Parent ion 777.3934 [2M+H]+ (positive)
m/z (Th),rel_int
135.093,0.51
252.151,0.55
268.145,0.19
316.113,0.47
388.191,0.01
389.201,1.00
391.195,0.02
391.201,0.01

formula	C20H28N4O2S
fragments	389.201 C20H29N4O2S+; 252.151 C16H18N3+; 135.093 C8H11N2+
smiles	CCN(CC)S(=O)(=O)c1ccc2c(c1)CCN2Cc1cc2n(n1)CCCC2
instrument	Bruker timsTOF Pro 2
collision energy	20/40/60 eV combined
ccs	280.8
